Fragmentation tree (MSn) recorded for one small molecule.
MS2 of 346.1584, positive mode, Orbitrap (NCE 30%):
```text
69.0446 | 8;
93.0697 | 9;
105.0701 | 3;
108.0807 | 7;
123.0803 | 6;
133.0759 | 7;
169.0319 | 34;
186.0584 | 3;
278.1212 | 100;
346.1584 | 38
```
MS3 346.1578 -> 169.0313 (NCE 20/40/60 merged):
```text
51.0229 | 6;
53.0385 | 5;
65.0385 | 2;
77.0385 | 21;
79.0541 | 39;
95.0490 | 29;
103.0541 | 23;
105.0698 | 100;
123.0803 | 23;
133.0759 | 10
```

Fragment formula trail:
C18H24N3O2S+ -(C10H15N3)-> C8H9O2S+
Which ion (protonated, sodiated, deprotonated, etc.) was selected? [M+H]+
Candidate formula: C18H23N3O2S
Q: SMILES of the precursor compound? Cc1ccc(S(=O)(=O)N2C3CCC2CC(n2ccnc2)C3)c(C)c1
